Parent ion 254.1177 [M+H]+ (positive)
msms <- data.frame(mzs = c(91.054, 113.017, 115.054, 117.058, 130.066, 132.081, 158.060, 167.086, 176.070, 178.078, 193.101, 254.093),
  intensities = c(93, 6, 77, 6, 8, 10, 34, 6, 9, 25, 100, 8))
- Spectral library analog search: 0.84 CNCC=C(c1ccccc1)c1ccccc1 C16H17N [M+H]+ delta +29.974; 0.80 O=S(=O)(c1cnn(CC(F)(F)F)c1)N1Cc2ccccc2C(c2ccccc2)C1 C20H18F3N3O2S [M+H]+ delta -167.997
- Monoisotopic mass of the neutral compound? 253.1103
- Which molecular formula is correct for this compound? C16H15NO2
- Main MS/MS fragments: 193.101 C15H13+, 178.078 C14H10+, 158.060 C10H8NO+, 115.054 C9H7+, 91.054 C7H7+
- Suggested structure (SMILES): O=C1NC(C(c2ccccc2)c2ccccc2)CO1
- Instrument: Orbitrap ID-X
- Collision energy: NCE 20/30/60 merged
